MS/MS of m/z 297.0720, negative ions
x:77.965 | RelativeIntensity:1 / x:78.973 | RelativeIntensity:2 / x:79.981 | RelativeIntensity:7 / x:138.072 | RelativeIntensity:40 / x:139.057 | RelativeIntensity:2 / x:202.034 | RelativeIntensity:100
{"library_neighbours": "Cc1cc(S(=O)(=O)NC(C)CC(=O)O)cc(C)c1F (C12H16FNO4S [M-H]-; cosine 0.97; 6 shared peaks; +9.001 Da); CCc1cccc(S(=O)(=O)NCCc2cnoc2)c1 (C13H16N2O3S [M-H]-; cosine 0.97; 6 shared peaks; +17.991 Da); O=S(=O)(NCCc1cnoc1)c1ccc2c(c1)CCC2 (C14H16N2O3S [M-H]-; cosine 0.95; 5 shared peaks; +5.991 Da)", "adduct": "[M-H]-", "neutral_mass": "298.0787", "candidate_formulas": "C13H15FN2O3S (+1.8 ppm), C9H14F3N4O2P (-4.6 ppm), C13H12F2N2O4 (+9.3 ppm); 52 CHNOPSFCl formulas within 10 ppm", "formula": "C13H15FN2O3S", "fragments": "202.034 C8H9FNO2S-, 79.981 H2NO2S-", "smiles": "c1(C)cc(S(=O)(=O)NCCc2cnoc2)cc(C)c1F", "instrument": "Bruker timsTOF Pro 2", "collision_energy": "40 eV", "ccs": "162.8"}
